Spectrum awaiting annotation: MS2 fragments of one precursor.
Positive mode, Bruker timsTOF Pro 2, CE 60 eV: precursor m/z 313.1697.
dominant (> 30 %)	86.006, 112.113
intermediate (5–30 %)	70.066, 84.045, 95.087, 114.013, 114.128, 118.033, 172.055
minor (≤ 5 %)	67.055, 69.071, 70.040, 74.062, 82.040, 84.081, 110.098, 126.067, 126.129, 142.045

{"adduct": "[M+H]+", "formula": "C14H24N4O2S", "smiles": "COCCn1cnnc1SCC(=O)N1C(C)CCCC1C"}
